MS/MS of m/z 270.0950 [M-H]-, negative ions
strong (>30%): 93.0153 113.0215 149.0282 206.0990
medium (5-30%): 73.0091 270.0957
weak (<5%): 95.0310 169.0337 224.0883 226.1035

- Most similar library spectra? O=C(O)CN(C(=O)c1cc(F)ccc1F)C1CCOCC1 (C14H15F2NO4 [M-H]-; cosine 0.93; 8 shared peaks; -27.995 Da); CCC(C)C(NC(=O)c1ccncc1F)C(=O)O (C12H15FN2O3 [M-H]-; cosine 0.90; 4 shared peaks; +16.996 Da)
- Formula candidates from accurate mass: C13H15F2NO3 (+1.0 ppm), C10H20Cl2FN3 (+1.6 ppm), C10H16F3NO4 (-3.2 ppm), C8H18FN3O4S (+7.6 ppm); 23 CHNOPSFCl formulas within 10 ppm
- Formula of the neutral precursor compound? C13H15F2NO3
- Which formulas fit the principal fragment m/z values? 206.0990 C12H13FNO-, 149.0282 C8H4FNO-, 113.0215 C6H3F2-
- What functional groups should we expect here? carboxylic acid; amide; benzene ring; aryl fluoride
- Which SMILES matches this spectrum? CC(C)CN(CC(=O)O)C(=O)c1cc(F)ccc1F
- Known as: 2-[1-(2,5-difluorophenyl)-N-(2-methylpropyl)formamido]acetic acid
- Which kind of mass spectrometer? Bruker timsTOF Pro 2
- CE: stepped 20/40/60 eV
- CCS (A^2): 160.9
